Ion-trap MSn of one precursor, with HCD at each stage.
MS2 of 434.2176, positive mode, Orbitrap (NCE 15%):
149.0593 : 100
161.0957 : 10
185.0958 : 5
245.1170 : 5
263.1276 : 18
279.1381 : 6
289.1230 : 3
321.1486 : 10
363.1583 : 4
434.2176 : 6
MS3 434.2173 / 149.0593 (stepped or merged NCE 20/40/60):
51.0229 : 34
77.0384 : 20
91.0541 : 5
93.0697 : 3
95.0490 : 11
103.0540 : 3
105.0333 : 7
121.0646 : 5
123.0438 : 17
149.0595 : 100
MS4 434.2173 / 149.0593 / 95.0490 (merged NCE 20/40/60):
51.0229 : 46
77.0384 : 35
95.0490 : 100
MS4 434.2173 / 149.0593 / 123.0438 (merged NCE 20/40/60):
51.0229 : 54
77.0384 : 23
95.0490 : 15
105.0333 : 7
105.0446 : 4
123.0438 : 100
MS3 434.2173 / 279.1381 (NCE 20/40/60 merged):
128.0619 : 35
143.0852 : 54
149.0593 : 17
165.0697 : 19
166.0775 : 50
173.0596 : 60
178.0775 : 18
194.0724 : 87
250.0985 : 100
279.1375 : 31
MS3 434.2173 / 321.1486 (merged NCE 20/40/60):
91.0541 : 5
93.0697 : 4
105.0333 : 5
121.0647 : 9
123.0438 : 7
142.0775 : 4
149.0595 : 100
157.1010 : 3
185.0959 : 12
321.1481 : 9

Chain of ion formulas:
C23H32NO7+, minus C14H23NO5 gives C9H9O2+, minus C3H2O gives C6H7O+
C23H32NO7+, minus C14H23NO5 gives C9H9O2+, minus C2H2 gives C7H7O2+
C23H32NO7+, minus C4H13NO5 gives C19H19O2+
C23H32NO7+, minus C2H11NO4 gives C21H21O3+
Adduct: [M+NH4]+
Formula: C23H28O7
Smiles: CCc1ccc(C2OC(CO)C(O)C(O)C2O)cc1Cc1ccc2c(c1)OCCO2
Name: Licogliflozin
